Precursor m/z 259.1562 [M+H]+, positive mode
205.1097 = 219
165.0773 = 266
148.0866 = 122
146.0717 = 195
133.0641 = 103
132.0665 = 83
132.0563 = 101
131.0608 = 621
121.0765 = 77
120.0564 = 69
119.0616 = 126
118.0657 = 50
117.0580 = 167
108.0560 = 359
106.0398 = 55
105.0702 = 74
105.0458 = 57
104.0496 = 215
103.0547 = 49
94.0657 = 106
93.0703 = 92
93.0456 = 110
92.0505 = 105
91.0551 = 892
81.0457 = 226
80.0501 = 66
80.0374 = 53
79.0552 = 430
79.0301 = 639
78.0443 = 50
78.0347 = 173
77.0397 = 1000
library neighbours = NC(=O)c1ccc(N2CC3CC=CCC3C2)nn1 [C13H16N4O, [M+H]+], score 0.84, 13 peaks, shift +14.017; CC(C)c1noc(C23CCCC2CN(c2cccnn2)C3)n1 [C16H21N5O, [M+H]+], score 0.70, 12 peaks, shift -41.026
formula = C14H18N4O
precursor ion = C14H19N4O+
fragments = 131.0608 C8H7N2+, 91.0551 C7H7+, 79.0552 C6H7+, 79.0301 C4H3N2+, 77.0397 C6H5+
smiles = CNC(=O)c1ccc(N2CC3CC=CCC3C2)nn1
instrument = Bruker timsTOF Pro 2
collision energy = 60 eV
ccs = 161.4
